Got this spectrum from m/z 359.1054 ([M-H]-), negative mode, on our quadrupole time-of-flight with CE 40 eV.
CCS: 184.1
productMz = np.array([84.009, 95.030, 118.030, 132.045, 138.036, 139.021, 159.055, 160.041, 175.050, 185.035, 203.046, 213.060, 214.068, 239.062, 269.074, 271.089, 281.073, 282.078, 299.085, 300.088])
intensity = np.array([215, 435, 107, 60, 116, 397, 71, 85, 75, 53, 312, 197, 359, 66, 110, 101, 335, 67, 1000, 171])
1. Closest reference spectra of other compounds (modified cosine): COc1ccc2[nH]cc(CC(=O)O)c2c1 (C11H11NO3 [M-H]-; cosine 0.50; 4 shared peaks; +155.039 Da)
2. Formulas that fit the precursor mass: C18H17FN2O5 (+1.5 ppm), C12H21N6O3PS (-1.9 ppm), C13H17F5N2O4 (+5.1 ppm), C11H22FN2O8P (+8.0 ppm), C12H15F3N8S (+9.5 ppm); 113 CHNOPSFCl formulas within 10 ppm
3. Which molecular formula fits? C18H17FN2O5
4. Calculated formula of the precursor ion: C18H16FN2O5-
5. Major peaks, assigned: 299.085 C16H12FN2O3-; 281.073 C16H10FN2O2-; 214.068 C13H9FNO-; 213.060 C13H8FNO-; 203.046 C10H7N2O3-; 138.036 C7H5FNO-; 95.030 C6H4F-; 84.009 C3H2NO2-
6. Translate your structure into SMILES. COC(=O)C(O)CNC(=O)c1cccc(NC(=O)c2ccc(F)cc2)c1
